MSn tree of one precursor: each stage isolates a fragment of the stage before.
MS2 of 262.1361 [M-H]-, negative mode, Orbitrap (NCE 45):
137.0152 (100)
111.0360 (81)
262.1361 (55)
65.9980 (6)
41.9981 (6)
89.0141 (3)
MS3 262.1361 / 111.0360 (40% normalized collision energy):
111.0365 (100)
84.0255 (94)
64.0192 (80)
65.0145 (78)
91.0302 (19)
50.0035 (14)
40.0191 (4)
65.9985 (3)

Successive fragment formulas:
C14H17FN3O-, minus C9H13NO gives C5H4FN2-
Formula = C14H18FN3O
Smiles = C12CCCC(C1)CN(C(=O)Nc1ccc(F)nc1)C2
